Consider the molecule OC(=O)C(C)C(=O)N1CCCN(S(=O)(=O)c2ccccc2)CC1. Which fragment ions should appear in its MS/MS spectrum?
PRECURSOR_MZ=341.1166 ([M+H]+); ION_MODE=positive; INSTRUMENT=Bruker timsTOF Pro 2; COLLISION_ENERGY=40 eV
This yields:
strong (>30%): 141.0015 [C6H5O2S+] 77.0389 [C6H5+] 126.0794 [C6H10N2O+] 239.0492 [C10H11N2O3S+] 267.0802 [C12H15N2O3S+]
medium (5-30%): 83.0130 [C4H3O2+] 125.0718 [C6H9N2O+] 98.0844 [C5H10N2+]
